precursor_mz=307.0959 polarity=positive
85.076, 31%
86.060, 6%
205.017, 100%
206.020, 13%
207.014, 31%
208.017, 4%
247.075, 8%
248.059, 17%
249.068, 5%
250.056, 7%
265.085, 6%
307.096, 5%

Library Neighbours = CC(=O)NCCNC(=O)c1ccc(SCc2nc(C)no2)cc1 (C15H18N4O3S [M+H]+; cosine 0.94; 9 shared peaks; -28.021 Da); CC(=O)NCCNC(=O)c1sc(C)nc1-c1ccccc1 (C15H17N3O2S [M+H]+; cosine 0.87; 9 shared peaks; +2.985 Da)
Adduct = [M+H]+
Neutral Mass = 306.0884
Formula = C14H15ClN4O2
Fragments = 265.085 C12H14ClN4O+, 248.059 C12H11ClN3O+, 247.075 C12H12ClN4+, 205.017 C10H6ClN2O+, 85.076 C4H9N2+
Smiles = CC(=O)NCCNC(=O)c1cnn(-c2ccc(Cl)cc2)c1
Instrument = Bruker timsTOF Pro 2
Collision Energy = 20 eV
Ccs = 175.2
